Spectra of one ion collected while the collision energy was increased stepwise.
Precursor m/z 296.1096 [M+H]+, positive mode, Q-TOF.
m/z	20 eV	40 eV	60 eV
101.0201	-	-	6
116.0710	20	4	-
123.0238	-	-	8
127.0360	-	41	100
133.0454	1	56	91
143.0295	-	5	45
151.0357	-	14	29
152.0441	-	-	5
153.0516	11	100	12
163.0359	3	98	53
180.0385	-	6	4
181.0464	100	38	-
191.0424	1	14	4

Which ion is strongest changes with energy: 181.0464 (C10H7F2O+) at the low end, 127.0360 (C7H5F2+) at the high end.
- Annotate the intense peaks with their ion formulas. 181.0464 C10H7F2O+, 163.0359 C10H5F2+, 153.0516 C9H7F2+, 151.0357 C9H5F2+, 143.0295 C10H4F+, 127.0360 C7H5F2+, 116.0710 C5H10NO2+
- Candidate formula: C15H15F2NO3
- Elucidated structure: O=C(O)CN(C(=O)C1CC1c1ccc(F)cc1F)C1CC1
